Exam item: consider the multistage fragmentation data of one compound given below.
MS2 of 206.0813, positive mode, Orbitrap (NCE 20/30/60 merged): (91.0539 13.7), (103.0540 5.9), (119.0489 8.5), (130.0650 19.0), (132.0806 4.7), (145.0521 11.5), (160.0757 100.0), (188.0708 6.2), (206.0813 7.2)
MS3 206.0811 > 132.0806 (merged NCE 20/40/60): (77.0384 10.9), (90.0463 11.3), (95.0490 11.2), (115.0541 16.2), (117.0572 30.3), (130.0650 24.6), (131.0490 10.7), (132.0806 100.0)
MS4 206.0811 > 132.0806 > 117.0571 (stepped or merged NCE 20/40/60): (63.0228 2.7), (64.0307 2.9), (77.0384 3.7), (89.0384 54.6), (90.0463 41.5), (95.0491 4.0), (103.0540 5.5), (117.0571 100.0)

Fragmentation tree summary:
C11H12NO3+ -(C2H2O3)-> C9H10N+ -(CH3)-> C8H7N+
{"adduct": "[M+H]+", "formula": "C11H11NO3", "smiles": "O=C(O)CN1CCc2ccccc2C1=O"}
